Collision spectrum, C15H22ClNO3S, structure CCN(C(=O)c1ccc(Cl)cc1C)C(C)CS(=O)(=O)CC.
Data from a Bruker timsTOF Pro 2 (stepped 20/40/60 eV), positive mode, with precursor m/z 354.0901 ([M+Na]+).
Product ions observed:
125.0158 0.185 / 153.0106 0.463 / 238.0996 1.000 / 354.0915 0.910
CCS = 182.7
